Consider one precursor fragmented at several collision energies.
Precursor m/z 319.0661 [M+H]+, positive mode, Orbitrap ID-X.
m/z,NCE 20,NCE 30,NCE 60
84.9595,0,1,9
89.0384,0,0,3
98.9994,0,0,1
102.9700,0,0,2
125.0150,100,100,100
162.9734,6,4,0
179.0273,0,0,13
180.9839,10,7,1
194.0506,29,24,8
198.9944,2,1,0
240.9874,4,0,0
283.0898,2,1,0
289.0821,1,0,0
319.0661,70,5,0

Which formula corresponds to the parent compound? C16H15ClN2OS
In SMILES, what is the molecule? COc1ccc2c(c1)nc(SCc1ccc(Cl)cc1)n2C
